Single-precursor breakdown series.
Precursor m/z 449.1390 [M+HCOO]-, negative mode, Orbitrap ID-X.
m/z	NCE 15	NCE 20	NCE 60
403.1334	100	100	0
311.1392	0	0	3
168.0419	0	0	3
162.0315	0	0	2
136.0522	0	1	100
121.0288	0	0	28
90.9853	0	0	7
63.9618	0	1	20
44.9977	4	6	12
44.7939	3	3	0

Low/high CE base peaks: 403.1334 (C20H23N2O5S-) / 136.0522 (C8H8O2-).
fragments	403.1334 C20H23N2O5S-; 136.0522 C8H8O2-; 121.0288 C7H5O2-; 63.9618 O2S-
formula	C20H24N2O5S
smiles	COc1ccc(CC(=O)Nc2cc(N3CCCS3(=O)=O)ccc2C)cc1OC
